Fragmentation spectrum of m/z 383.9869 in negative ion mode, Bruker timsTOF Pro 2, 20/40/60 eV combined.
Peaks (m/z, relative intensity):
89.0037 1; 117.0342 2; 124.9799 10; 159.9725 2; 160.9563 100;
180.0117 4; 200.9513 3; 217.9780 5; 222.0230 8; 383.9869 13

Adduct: [M-H]-
Formula: C16H13Cl2NO4S
Smiles: O=C(COc1ccc(Cl)cc1Cl)NC1CS(=O)(=O)c2ccccc21
